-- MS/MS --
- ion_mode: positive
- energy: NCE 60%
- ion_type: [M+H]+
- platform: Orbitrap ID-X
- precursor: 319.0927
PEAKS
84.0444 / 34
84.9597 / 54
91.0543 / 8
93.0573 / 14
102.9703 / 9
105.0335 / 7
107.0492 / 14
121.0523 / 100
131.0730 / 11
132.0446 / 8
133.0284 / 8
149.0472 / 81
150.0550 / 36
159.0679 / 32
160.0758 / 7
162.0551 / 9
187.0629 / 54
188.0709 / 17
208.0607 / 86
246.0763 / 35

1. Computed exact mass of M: 318.0852
2. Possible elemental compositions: C15H14N2O6 (+0.7 ppm), C12H18ClF3O4 (+2.7 ppm), C18H19ClOS (+2.9 ppm), C10H15ClN6O4 (+3.4 ppm), C13H19O7P (-4.5 ppm); 38 CHNOPSFCl formulas within 5 ppm
3. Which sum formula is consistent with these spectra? C15H14N2O6
4. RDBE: 10
5. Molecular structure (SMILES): O=C(O)COc1cccc2c1CN(C1CCC(=O)NC1=O)C2=O
